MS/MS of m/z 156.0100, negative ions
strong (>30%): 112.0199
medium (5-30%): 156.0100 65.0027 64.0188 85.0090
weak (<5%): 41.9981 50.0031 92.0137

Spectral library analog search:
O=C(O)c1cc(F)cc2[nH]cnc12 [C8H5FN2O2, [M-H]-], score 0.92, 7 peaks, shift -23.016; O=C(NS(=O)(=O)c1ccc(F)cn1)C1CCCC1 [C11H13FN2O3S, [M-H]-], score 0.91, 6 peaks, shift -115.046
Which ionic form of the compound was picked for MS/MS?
[M-H]-
Predicted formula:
C6H4FNO3
MS2 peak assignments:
112.0199 C5H3FNO-, 64.0188 C4H2N-, 41.9981 CNO-
What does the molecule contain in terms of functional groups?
carboxylic acid, pyridine, aryl fluoride
Predicted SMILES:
OC(=O)c1cc(F)c[nH]c1=O
Known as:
5-FLUORO-2-HYDROXYNICOTINIC ACID
Instrument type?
Orbitrap ID-X
Energy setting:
stepped or merged NCE 20/30/60
